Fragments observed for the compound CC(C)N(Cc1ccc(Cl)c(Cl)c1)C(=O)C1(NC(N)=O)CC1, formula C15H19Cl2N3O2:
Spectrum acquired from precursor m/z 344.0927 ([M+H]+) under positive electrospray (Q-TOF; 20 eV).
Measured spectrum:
**abundant (30-100%)** 127.051	143.118	158.977	218.050
**less abundant (5-30%)** 301.087
